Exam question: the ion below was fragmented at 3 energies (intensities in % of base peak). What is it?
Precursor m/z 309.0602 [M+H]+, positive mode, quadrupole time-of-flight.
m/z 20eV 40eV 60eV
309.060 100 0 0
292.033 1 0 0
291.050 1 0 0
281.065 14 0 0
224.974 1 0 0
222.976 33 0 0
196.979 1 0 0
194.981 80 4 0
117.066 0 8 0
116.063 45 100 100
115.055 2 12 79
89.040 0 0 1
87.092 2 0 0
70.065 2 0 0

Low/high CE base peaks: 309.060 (C14H18BrN2O+) / 116.063 (C9H8+).
Formula: C14H17BrN2O
Smiles: NC1CCN(C(=O)C2(c3ccc(Br)cc3)CC2)C1
